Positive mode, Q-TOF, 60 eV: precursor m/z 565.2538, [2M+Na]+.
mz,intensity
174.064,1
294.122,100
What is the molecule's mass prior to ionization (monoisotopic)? 271.1321
Give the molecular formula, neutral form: C15H17N3O2
Structure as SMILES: CC1c2ccccc2OCCN1C(=O)c1ccn(C)n1
